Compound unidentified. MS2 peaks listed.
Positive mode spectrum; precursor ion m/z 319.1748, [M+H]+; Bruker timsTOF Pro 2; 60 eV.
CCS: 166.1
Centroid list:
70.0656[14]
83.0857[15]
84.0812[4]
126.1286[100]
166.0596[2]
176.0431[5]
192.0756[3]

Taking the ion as [M+H]+, the neutral mass is 319.1748 - 1.0073 = 318.1675 Da.
Accurate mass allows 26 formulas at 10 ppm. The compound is C14H21F3N4O (+2.4 ppm, 5 rings plus double bonds).
Diagnostic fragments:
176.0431 C6H5F3N3+, loss of C8H17NO
126.1286 C8H16N+, loss of C6H6F3N3O
84.0812 C5H10N+, loss of C9H12F3N3O
83.0857 C6H11+, loss of C8H11F3N4O
70.0656 C4H8N+, loss of C10H14F3N3O; pyrrolinium (proline/pyrrolidine immonium)
Suggested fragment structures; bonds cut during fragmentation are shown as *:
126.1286 *C(C)N1C(C)CCC1C
83.0857 *C(C)CCC(*)C
Name: 2-(2,5-dimethylpyrrolidin-1-yl)-N-[1-(2,2,2-trifluoroethyl)-1H-pyrazol-3-yl]propanamide; Formula: C14H21F3N4O; SMILES: N(C(=O)C(C)N1C(C)CCC1C)c1ccn(CC(F)(F)F)n1
